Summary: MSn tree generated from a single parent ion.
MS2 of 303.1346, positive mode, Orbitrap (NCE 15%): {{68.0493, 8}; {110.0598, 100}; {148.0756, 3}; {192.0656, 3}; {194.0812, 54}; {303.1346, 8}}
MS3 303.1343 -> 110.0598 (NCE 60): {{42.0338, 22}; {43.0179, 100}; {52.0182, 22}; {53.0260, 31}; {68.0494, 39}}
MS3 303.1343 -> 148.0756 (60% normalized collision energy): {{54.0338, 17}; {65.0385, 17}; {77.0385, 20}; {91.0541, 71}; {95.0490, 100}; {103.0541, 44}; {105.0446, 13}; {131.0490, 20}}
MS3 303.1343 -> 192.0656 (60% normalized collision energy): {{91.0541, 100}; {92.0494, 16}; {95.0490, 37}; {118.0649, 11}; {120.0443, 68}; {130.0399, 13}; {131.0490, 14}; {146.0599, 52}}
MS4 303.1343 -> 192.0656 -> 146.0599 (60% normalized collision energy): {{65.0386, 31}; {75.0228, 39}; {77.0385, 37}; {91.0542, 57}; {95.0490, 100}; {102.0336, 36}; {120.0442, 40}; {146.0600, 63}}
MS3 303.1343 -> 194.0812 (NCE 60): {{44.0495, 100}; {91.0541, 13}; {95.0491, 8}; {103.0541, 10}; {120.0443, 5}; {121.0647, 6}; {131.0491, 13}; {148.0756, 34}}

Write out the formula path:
C16H19N2O4+ -(C10H11NO3)-> C6H8NO+
C16H19N2O4+ -(C7H9NO3)-> C9H10NO+
C16H19N2O4+ -(C6H9NO)-> C10H10NO3+ -(CH2O2)-> C9H8NO+
C16H19N2O4+ -(C6H7NO)-> C10H12NO3+
Q: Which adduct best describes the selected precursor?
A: [M+H]+
Q: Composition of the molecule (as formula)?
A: C16H18N2O4
Q: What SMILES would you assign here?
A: Cc1noc(C)c1CN1CCOc2ccccc2C1C(=O)O
